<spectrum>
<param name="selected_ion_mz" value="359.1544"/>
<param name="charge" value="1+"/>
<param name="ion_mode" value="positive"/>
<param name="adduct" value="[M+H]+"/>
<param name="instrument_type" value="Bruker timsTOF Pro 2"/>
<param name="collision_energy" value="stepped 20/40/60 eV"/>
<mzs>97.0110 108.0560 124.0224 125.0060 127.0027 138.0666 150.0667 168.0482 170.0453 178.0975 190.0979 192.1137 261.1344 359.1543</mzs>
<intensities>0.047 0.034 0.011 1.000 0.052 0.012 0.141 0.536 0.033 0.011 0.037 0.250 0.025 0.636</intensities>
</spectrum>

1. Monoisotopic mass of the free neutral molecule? 358.1463
2. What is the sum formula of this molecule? C18H22N4O2S
3. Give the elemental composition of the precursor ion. C18H23N4O2S+
4. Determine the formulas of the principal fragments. 108.0560 C5H6N3+; 97.0110 C5H5S+
5. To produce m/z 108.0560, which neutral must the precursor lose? C13H17NO2S
6. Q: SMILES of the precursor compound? Cc1ccc(C(=O)N2CCOC(c3ccnc(N4CCCC4)n3)C2)s1
